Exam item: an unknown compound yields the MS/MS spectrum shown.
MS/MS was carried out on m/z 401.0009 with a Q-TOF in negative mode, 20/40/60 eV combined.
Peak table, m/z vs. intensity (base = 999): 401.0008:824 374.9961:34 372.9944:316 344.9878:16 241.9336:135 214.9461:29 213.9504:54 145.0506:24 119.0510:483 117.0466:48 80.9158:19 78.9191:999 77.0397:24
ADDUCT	[M-H]-
PRECURSOR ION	C15H10BrN6O3-
FRAGMENTS	78.9191 Br-
DIAGNOSTIC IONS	78.9191 = bromide
FORMULA	C15H11BrN6O3
GROUPS	amide, nitro, benzene ring, aryl bromide
SMILES	O=C(Cn1nnc(-c2ccccc2)n1)Nc1ccc([N+](=O)[O-])cc1Br
